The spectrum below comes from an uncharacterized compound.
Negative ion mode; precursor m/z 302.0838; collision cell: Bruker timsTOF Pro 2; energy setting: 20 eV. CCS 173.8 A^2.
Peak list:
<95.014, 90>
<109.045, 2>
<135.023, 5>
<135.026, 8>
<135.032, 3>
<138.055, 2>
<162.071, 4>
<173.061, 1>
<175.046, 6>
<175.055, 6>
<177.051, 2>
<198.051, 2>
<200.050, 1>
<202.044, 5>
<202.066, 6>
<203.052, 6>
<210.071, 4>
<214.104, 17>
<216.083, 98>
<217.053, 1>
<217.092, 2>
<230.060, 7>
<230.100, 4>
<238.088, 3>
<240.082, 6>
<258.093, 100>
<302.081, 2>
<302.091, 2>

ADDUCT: [M-H]-
FORMULA: C16H14FNO4
SMILES: O=C(O)c1ccc(C(=O)N(Cc2cccc(F)c2)C2CC2)o1
NAME: 5-{cyclopropyl[(3-fluorophenyl)methyl]carbamoyl}furan-2-carboxylic acid
